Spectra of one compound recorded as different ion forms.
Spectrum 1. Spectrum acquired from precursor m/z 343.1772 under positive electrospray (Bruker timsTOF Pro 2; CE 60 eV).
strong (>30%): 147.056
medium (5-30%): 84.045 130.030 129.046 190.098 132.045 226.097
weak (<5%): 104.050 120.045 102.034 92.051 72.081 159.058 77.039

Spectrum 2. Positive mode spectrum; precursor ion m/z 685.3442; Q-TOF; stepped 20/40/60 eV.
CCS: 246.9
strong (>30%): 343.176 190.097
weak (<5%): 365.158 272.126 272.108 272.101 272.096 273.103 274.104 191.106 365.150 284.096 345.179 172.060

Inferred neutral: 342.1699 from 343.1772 as [M+H]+, 342.1685 from 685.3442 as [2M+H]+
Question: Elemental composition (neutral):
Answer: C18H22N4O3
Question: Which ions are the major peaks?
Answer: from the [M+H]+ precursor, 190.098 C10H12N3O+; 147.056 C8H7N2O+; 130.030 C8H4NO+; 129.046 C8H5N2+; 84.045 C4H6NO+
Question: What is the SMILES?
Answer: CC(C)N1CC(C(=O)N(C)Cc2nc3ccccc3c(=O)[nH]2)CC1=O
